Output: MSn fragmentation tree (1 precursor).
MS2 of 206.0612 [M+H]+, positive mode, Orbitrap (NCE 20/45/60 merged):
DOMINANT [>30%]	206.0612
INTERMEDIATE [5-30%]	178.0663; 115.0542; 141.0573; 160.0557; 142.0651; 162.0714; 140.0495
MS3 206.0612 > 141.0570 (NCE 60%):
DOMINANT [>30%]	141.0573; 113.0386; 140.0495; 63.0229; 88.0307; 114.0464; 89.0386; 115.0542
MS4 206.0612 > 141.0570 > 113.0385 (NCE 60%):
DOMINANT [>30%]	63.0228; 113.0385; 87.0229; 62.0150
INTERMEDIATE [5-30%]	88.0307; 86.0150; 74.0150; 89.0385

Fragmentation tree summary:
C11H9FNO2+ -(CH2FO2)-> C10H7N+ -(CH2N)-> C9H5+
formula: C11H8FNO2
smiles: Cc1cc(F)c2ncc(C(=O)O)cc2c1
